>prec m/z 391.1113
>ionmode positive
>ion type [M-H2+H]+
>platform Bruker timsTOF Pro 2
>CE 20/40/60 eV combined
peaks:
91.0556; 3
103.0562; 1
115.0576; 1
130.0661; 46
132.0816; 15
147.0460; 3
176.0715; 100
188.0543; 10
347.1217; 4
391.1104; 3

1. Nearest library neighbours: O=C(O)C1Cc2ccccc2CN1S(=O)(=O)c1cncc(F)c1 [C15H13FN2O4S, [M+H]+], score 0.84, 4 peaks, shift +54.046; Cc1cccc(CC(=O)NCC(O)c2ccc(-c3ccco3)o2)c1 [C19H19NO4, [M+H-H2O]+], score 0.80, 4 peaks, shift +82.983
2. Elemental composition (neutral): C22H20N2O3S
3. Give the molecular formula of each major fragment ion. 347.1217 C21H19N2OS+; 188.0543 C11H10NS+; 176.0715 C10H10NO2+; 132.0816 C9H10N+; 130.0661 C9H8N+
4. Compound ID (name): 2-[2-(2-benzyl-1,3-thiazol-4-yl)acetyl]-1,2,3,4-tetrahydroisoquinoline-4-carboxylic acid
5. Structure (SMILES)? O=C(O)C1CN(C(=O)Cc2csc(Cc3ccccc3)n2)Cc2ccccc21
